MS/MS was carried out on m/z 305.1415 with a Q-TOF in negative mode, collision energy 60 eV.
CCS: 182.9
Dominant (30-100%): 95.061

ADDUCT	[M-H]-
CANDIDATE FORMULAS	C12H23ClF4N2 (+0.6 ppm), C18H18N4O (+2.3 ppm), C12H20F2N4O3 (-5.1 ppm), C17H22O5 (+6.7 ppm), C16H28Cl2O (-9.6 ppm); 28 CHNOPSFCl formulas within 10 ppm
FORMULA	C18H18N4O
SMILES	Cc1cc(C)n(Cc2ccc(NC(=O)c3ccncc3)cc2)n1
